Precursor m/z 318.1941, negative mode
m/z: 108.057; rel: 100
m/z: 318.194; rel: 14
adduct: [M-H]-
formula: C16H25N5O2
precursor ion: C16H24N5O2-
groups: amide; urea; piperidine; pyrimidine
smiles: Cc1nccc(NC(=O)NC2CCN(C(=O)CC(C)C)CC2)n1
name: 3-[1-(3-methylbutanoyl)piperidin-4-yl]-1-(2-methylpyrimidin-4-yl)urea
instrument: Bruker timsTOF Pro 2
collision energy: 20 eV
ccs: 187.1
